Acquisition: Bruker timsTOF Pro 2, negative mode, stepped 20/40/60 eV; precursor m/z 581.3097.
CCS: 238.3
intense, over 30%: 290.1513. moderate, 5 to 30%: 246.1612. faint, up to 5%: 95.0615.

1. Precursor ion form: [2M-H]-
2. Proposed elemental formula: C15H21N3O3
3. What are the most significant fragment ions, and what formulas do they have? 290.1513 C15H20N3O3-, 246.1612 C14H20N3O-
4. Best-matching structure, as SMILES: Cc1cc(C(=O)N2CCC(C(=O)O)C3CCCC32)n(C)n1
5. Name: 1-(1,3-dimethyl-1H-pyrazole-5-carbonyl)-octahydro-1H-cyclopenta[b]pyridine-4-carboxylic acid
